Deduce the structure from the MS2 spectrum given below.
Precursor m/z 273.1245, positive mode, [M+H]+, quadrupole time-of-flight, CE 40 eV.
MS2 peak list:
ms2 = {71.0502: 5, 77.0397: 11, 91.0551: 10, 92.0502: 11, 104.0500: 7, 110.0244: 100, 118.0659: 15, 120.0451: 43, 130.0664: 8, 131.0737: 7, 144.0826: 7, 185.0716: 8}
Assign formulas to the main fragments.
185.0716 C11H9N2O+, 144.0826 C10H10N+, 130.0664 C9H8N+, 120.0451 C7H6NO+, 118.0659 C8H8N+, 110.0244 C5H4NO2+, 92.0502 C6H6N+, 77.0397 C6H5+
Which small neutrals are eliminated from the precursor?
C4H8O2 (C4H8O2) to 185.0716
Class-specific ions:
77.0397 = phenyl
Which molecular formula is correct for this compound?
C15H16N2O3
Structural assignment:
Cc1cc(C(=O)N(c2ccccc2)C2CCOC2)no1
